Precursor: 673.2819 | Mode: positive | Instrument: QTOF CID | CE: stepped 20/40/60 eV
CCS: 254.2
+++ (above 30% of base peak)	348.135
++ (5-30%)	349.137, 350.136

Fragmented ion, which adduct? [2M+Na]+. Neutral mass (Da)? 325.1460. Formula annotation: C15H23N3O3S.
